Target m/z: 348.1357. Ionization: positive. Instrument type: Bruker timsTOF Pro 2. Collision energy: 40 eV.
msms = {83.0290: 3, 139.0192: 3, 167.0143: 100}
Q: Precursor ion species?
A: [M+H]+
Q: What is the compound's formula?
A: C17H18FN3O4
Q: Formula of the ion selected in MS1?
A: C17H19FN3O4+
Q: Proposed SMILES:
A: CC(C)C(NC(=O)c1ccc(C(=O)O)cc1F)c1nc(C2CC2)no1
